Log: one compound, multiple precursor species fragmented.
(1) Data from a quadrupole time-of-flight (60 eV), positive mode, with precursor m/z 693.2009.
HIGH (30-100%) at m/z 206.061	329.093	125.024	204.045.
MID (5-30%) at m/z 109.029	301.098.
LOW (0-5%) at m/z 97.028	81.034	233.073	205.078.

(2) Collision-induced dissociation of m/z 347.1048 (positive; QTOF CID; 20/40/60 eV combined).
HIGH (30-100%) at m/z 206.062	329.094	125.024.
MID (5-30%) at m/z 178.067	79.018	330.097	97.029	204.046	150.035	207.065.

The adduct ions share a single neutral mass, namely 346.0968 from 693.2009 as [2M+H]+, 346.0975 from 347.1048 as [M+H]+.
formula	C17H15FN2O5
fragments	from the [2M+H]+ precursor, 329.093 C17H14FN2O4+, 206.061 C11H9FNO2+, 204.045 C11H7FNO2+, 125.024 C6H5O3+, 109.029 C6H5O2+
smiles	Fc1ccc(N2CCCC2=O)cc1C(=O)NCc1ccc(C(=O)O)o1
